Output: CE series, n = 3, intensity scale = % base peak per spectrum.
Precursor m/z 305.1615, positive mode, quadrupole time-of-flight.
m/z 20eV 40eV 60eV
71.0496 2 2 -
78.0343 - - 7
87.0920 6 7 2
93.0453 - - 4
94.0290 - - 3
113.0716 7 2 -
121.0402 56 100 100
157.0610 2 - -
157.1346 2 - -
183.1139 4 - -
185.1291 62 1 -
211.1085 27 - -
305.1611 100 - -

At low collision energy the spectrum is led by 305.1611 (C15H21N4O3+); at high energy, 121.0402 (C6H5N2O+) takes over.
Adduct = [M+H]+
Fragments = 211.1085 C10H15N2O3+, 185.1291 C9H17N2O2+, 121.0402 C6H5N2O+
Formula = C15H20N4O3
Smiles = O=C(Nc1cccnc1)N1CCN(C(=O)C2CCCO2)CC1
